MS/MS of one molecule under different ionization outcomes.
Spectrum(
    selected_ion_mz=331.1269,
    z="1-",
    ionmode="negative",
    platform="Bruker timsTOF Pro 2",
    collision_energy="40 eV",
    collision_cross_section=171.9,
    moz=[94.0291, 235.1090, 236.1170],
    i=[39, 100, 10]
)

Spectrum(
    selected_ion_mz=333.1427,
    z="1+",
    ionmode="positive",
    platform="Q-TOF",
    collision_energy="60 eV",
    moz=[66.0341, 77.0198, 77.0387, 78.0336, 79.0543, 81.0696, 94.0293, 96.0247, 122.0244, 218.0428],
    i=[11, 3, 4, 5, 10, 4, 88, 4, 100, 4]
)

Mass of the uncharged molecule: 332.1342 from 331.1269 as [M-H]-; 332.1354 from 333.1427 as [M+H]+.
1. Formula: C15H19F3N2O3
2. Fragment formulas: from the [M-H]- precursor, 236.1170 C12H16N2O3-; 235.1090 C12H15N2O3-; 94.0291 C5H4NO-
3. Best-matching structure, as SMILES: CC(Oc1ncccc1C(=O)NCC1(CCO)CC1)C(F)(F)F
